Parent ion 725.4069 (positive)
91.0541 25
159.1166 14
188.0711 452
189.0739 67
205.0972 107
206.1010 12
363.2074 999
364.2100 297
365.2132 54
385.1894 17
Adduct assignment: [2M+H]+
Composition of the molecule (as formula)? C23H26N2O2
Groups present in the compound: amide, lactam, benzene ring
SMILES: O=C(NCC1(c2ccccc2)CCCC1)c1cccc(N2CCCC2=O)c1
Which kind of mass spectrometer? Bruker timsTOF Pro 2
CE: stepped 20/40/60 eV
Collision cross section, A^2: 273.8
